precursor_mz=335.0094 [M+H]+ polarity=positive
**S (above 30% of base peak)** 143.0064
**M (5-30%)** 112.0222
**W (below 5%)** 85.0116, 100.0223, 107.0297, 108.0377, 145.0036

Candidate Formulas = C11H4FN6O4P (+1.7 ppm), C12H12ClFN2O2S2 (+2.5 ppm), C13H10F3O3PS (-5.7 ppm), C13H7FN4O2S2 (+8.0 ppm); 114 CHNOPSFCl formulas within 10 ppm
Formula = C12H12ClFN2O2S2
Smiles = Cc1cnc(CNS(=O)(=O)Cc2cc(Cl)ccc2F)s1
Name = 1-(5-chloro-2-fluorophenyl)-N-[(5-methyl-1,3-thiazol-2-yl)methyl]methanesulfonamide
Instrument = Bruker timsTOF Pro 2
Collision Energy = 40 eV
Ccs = 171.3
